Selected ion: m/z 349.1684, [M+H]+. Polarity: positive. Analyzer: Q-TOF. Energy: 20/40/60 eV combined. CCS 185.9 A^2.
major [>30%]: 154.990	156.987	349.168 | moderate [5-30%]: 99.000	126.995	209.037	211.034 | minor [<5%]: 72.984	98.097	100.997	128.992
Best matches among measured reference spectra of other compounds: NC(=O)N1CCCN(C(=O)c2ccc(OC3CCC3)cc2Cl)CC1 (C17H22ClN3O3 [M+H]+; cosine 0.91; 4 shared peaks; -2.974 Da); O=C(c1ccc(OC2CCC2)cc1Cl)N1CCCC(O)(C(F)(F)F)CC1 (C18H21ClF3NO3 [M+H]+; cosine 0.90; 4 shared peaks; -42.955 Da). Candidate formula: C19H25ClN2O2. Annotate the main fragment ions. 209.037 C11H10ClO2+, 154.990 C7H4ClO2+, 126.995 C6H4ClO+, 99.000 C5H4Cl+. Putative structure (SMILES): CN1C2CCC1CN(C(=O)c1ccc(OC3CCC3)cc1Cl)CC2.
